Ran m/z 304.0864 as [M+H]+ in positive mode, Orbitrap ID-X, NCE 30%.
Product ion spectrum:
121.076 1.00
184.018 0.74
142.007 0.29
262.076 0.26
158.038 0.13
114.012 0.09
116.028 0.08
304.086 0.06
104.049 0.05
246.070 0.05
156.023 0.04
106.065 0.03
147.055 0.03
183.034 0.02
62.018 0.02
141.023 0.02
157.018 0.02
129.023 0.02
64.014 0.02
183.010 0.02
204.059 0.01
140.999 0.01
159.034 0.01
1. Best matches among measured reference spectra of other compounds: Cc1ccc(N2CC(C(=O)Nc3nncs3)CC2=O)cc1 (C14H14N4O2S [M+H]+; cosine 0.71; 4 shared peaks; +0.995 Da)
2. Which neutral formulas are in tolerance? C13H13N5O2S (+0.4 ppm), C13H10F5N3 (-1.2 ppm), C8H16F2N3O5P (-1.5 ppm), C11H15FN3O4P (+2.3 ppm); 25 CHNOPSFCl formulas within 5 ppm
3. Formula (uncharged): C13H13N5O2S
4. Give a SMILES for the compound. CC(=O)Nc1nnc(CC(=O)NN=Cc2ccccc2)s1
5. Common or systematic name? N-{5-[2-(2-benzylidenehydrazino)-2-oxoethyl]-1,3,4-thiadiazol-2-yl}acetamide
